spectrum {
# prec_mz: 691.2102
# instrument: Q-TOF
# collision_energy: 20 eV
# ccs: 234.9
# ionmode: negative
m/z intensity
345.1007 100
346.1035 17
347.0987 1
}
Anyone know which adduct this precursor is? [2M-H]-. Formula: C18H19ClN2O3. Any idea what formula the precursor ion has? C36H37Cl2N4O6-. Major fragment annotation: 345.1007 C18H18ClN2O3-.
